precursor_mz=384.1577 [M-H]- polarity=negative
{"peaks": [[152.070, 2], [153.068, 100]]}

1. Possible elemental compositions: C10H24FN9O4S (-1.6 ppm), C20H29ClFNOS (+1.9 ppm), C20H23N3O5 (+3.1 ppm), C12H24F5N3O5 (+3.5 ppm); 86 CHNOPSFCl formulas within 10 ppm
2. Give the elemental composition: C20H23N3O5
3. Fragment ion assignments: 153.068 C7H9N2O2-
4. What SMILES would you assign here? C(=O)(c1ccco1)N1CCCCC1C(=O)NCc1cccc(OCC(N)=O)c1
5. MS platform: Bruker timsTOF Pro 2
6. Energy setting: 60 eV
7. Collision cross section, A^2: 188.7
